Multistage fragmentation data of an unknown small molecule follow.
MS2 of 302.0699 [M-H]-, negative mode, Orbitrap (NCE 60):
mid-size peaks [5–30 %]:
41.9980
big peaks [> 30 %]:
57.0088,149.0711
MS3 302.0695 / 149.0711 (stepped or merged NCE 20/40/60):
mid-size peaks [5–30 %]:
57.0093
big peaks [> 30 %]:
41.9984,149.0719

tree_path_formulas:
C15H13ClN3O2-, minus C7H4ClNO gives C8H9N2O-
Empirical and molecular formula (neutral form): C15H14ClN3O2. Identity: N-(4-chlorophenyl)-2-(2-methylbenzoyl)hydrazinecarboxamide. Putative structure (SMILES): Cc1ccccc1C(=O)NNC(=O)Nc1ccc(Cl)cc1.
